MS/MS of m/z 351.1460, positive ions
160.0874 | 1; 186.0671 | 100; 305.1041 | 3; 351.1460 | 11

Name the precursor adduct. [M+H]+
Which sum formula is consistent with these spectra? C19H18N4O3
What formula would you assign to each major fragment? 186.0671 C10H8N3O+
Suggested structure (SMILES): C(C)OC(=O)c1ccccc1NC(=O)c1cnn(-c2ccccn2)c1C
Instrument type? Bruker timsTOF Pro 2
Collision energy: 20 eV
Collision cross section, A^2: 187.0
